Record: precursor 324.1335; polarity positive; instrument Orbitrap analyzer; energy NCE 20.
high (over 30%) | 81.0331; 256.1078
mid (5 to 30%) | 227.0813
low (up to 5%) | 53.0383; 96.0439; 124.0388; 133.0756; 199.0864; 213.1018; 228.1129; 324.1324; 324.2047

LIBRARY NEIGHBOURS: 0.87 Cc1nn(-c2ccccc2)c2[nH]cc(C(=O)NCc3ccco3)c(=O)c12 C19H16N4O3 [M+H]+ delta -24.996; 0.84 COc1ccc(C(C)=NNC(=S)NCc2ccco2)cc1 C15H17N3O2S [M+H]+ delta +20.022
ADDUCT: [M+H]+
CANDIDATE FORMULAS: C15H21ClF3NO (-0.5 ppm), C18H17N3O3 (-2.4 ppm), C18H20ClF2N (+3.1 ppm), C11H22F4NO3P (-3.5 ppm), C11H23ClN5O2P (-4.8 ppm); 22 CHNOPSFCl formulas within 5 ppm
FORMULA: C18H17N3O3
SMILES: n1oc(C2CC(=O)N(Cc3ccco3)C2)nc1-c1ccc(C)cc1
